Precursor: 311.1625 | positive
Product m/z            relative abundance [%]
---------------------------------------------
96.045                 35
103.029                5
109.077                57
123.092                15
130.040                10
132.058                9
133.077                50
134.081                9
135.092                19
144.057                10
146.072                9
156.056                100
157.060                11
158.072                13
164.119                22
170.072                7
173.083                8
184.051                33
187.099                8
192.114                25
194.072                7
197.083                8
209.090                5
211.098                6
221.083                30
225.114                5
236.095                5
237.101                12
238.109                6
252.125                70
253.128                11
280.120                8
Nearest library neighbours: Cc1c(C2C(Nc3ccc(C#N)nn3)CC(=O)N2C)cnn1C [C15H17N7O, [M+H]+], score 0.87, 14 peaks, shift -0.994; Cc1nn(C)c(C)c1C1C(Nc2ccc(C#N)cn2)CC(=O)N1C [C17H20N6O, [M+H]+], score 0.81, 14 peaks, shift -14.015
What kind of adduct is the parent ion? [M+H]+
Molecular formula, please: C16H18N6O
Main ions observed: 252.125 C14H14N5+; 221.083 C13H9N4+; 192.114 C10H14N3O+; 184.051 C10H6N3O+; 156.056 C9H6N3+; 133.077 C8H9N2+; 109.077 C6H9N2+; 96.045 C5H6NO+
Functional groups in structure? lactam, nitrile, pyridine, pyrazole
In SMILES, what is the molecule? Cc1c(C2C(Nc3ccc(C#N)cn3)CC(=O)N2C)cnn1C
MS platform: Bruker timsTOF Pro 2
CE: 40 eV
CCS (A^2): 183.1
